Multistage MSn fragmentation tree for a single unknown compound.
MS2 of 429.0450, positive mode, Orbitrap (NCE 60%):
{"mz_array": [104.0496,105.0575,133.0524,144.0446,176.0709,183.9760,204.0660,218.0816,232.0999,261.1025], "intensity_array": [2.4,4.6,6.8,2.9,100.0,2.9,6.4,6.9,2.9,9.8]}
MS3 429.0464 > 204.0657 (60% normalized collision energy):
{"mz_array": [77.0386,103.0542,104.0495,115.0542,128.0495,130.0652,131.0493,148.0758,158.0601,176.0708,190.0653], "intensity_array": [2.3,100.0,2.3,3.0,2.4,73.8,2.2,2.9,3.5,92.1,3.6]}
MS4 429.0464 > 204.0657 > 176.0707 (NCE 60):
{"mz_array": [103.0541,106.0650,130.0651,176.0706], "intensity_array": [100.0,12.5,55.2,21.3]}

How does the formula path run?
C20H18BrN2O4+ -(C9H8BrNO)-> C11H10NO3+ -(CO)-> C10H10NO2+
adduct	[M+H]+
formula	C20H17BrN2O4
smiles	COC(=O)c1cc(OCC(=O)Nc2ccc(Br)cc2)c2cc(C)ccc2n1
